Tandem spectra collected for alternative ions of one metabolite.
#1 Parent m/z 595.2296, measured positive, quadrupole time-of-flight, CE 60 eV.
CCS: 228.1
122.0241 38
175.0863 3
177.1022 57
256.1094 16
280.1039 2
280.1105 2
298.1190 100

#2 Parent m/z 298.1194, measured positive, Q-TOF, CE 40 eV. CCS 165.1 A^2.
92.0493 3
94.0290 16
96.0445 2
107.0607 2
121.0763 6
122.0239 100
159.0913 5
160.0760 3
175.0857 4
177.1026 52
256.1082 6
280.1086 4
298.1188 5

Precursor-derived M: 297.1112 from 595.2296 as [2M+H]+; 297.1121 from 298.1194 as [M+H]+.
Molecular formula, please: C16H15N3O3
Q: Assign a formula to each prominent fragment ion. from the [M+H]+ precursor, 256.1082 C14H14N3O2+, 177.1026 C10H13N2O+, 122.0239 C6H4NO2+, 121.0763 C7H9N2+, 94.0290 C5H4NO+
Which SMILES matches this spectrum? O=C(Nc1ccc(N2CCCC2=O)cc1)c1ccc(O)nc1
